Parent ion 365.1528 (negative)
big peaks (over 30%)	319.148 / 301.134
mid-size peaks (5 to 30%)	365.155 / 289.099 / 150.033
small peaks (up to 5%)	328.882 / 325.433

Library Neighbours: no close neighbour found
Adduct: [M+HCOO]-
Candidate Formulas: C9H23ClF2N6O2 (+2.2 ppm), C17H21FN2O3 (+3.0 ppm), C14H26Cl2N4 (+3.6 ppm); 36 CHNOPSFCl formulas within 10 ppm
Formula: C17H21FN2O3
Neutral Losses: CH2O2 (formic acid from the adduct) to 319.148
Smiles: O=C(NC1CCN(Cc2ccc(F)cc2)C1=O)C1CCC(O)C1
Instrument: Bruker timsTOF Pro 2
Collision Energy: stepped 20/40/60 eV
Ccs: 187.2
